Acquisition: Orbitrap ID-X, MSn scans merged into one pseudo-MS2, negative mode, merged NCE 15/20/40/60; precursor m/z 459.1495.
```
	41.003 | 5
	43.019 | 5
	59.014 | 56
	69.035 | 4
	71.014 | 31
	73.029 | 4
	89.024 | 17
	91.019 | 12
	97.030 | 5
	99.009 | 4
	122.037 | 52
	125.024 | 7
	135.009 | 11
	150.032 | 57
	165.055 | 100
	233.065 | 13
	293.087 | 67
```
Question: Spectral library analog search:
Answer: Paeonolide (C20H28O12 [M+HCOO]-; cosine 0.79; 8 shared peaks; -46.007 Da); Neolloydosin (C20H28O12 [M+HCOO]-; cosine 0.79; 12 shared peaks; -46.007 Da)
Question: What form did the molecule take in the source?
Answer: [M-H]-
Question: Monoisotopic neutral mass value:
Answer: 460.1581
Question: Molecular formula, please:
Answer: C20H28O12
Question: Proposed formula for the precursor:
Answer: C20H27O12-
Question: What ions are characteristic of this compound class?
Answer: 59.014 = acetate or sugar cross-ring ion
Question: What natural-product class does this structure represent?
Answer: Polyketides > Phloroglucinols
Question: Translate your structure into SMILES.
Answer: OC1C(COC2OCC(O)(CO)C2O)OC(Oc2cc(OC)ccc2C(C)=O)C(O)C1O
Question: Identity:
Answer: Apiopaeonoside
Question: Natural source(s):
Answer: Paeonia suffruticosa
